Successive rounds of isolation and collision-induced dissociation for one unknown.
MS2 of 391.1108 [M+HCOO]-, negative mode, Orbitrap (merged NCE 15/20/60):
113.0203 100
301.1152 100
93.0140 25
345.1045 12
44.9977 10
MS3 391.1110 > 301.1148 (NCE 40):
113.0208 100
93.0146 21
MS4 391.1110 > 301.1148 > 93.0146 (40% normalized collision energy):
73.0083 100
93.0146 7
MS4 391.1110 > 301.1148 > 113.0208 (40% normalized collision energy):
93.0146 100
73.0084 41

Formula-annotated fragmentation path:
C19H17F2N2O5- -(C2H2O4)-> C17H15F2N2O- -(C11H13FN2O)-> C6H2F-
C19H17F2N2O5- -(C2H2O4)-> C17H15F2N2O- -(C11H12N2O)-> C6H3F2-
1. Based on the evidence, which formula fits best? C18H16F2N2O3
2. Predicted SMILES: Cc1ccc(N2CC(CNC(=O)c3c(F)cccc3F)OC2=O)cc1
